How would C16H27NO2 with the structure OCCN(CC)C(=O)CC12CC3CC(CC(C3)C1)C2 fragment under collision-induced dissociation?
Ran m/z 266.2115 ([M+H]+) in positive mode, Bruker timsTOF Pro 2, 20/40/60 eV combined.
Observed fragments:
67.0543(2)
72.0810(8) C4H10N+
77.0386(10)
79.0543(14) C6H7+
81.0699(5) C6H9+
90.0914(42) C4H12NO+
91.0543(7)
93.0700(18) C7H9+
107.0857(14) C8H11+
135.1174(100) C10H15+
149.1331(7) C11H17+
221.1541(3) C14H21O2+
266.2120(84) C16H28NO2+
Ion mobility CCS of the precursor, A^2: 165.0
